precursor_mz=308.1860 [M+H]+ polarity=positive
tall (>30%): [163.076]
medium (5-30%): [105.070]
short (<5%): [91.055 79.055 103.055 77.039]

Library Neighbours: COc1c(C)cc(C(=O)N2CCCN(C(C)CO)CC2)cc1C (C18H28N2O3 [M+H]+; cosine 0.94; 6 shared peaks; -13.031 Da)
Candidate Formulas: C10H25N7O2S (-1.0 ppm), C17H25NO4 (+1.2 ppm), C11H26N5O3P (+4.5 ppm), C15H30FNS2 (-5.4 ppm); 16 CHNOPSFCl formulas within 10 ppm
Formula: C17H25NO4
Precursor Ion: C17H26NO4+
Fragments: 163.076 C10H11O2+, 105.070 C8H9+, 91.055 C7H7+, 79.055 C6H7+
Diagnostic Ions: 77.039 = phenyl
Rdbe: 6
Smiles: O=C(c1cc(C)c(OC)c(C)c1)N1CC(OC)CC1COC
Instrument: Bruker timsTOF Pro 2
Collision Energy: 40 eV
Ccs: 175.1
